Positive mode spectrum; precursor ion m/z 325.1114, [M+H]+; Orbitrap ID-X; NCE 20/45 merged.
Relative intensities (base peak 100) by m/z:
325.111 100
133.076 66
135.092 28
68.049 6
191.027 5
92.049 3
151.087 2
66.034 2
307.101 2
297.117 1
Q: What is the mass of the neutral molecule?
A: 324.1045
Q: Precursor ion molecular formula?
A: C17H17N4OS+
Q: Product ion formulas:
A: 191.027 C9H7N2OS+; 135.092 C8H11N2+; 133.076 C8H9N2+
Q: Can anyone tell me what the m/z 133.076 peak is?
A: C8H9N2+
Q: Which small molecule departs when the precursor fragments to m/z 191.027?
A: C8H10N2
Q: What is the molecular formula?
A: C17H16N4OS
Q: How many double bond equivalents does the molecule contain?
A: 12
Q: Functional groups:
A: amide, benzene ring, thiazole, pyrimidine
Q: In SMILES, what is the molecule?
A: Cc1cc(C(=O)Nc2nc3c(C)cccc3s2)nc(C2CC2)n1
